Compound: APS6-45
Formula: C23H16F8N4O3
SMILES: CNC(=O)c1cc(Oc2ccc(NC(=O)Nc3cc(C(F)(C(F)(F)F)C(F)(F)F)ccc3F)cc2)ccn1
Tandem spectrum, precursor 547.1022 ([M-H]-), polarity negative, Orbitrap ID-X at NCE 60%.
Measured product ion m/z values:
68.996 5 CF3-
151.051 2 C7H7N2O2-
168.007 3
186.999 4
188.013 3 C8H2F4N-
189.020 3
197.997 20
210.999 6
211.051 2
216.008 4 C9H2F4NO-
218.003 48 C9HF5N-
238.009 100 C9H2F6N-
258.015 83 C9H3F7N-
278.021 61 C9H4F8N-
